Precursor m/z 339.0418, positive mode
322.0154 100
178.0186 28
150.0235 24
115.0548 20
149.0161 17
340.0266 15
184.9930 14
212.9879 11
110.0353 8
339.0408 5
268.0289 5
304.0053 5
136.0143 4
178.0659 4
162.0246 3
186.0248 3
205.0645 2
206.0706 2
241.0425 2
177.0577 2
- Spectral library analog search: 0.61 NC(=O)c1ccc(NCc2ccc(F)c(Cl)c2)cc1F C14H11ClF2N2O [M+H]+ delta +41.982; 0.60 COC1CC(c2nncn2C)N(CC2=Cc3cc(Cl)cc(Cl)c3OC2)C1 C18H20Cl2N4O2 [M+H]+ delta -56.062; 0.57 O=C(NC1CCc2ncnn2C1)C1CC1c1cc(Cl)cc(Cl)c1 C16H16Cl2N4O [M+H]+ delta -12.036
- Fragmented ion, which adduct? [M+H]+
- Candidate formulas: C14H12Cl2N4O2 (+2.3 ppm), C13H11F4O4P (+4.2 ppm), C8H12ClF4N4O2P (+6.7 ppm); 130 CHNOPSFCl formulas within 10 ppm
- Chemical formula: C14H12Cl2N4O2
- Give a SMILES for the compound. NC(=O)c1cc(NC(=O)C2CC2c2cc(Cl)cc(Cl)c2)[nH]n1
- Record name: 5-[2-(3,5-dichlorophenyl)cyclopropaneamido]-1H-pyrazole-3-carboxamide
- Which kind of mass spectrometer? Bruker timsTOF Pro 2
- CE: 20/40/60 eV combined
- CCS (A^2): 282.3
